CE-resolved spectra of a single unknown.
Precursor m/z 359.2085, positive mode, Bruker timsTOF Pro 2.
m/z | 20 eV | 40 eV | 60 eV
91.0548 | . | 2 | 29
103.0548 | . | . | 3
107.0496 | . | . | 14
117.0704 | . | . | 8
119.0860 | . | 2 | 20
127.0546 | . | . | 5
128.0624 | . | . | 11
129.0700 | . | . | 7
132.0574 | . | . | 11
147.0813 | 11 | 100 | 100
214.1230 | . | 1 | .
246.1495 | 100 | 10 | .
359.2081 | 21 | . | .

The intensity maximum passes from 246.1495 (C15H20NO2+) at low energy to 147.0813 (C10H11O+) at high energy.
{"adduct": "[M+H]+", "fragments": "246.1495 C15H20NO2+, 147.0813 C10H11O+, 132.0574 C7H6N3+, 128.0624 C10H8+, 119.0860 C9H11+, 107.0496 C7H7O+, 91.0548 C7H7+", "formula": "C19H26N4O3", "smiles": "C(Cc1ccc2c(c1)CCO2)N1CC(OC)CC1c1n[nH]c(=O)n1CC"}
